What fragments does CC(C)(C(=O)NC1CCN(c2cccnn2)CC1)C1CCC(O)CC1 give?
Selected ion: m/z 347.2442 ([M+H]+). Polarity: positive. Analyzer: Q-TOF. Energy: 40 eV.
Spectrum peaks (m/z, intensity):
+++, over 30%	81.071 [C6H9+] 123.117 [C9H15+] 162.103 [C9H12N3+] 179.130 [C9H15N4+]
++, 5 to 30%	67.055 [C5H7+] 108.056 [C5H6N3+] 329.234 [C19H29N4O+] 347.245 [C19H31N4O2+]
CCS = 177.3
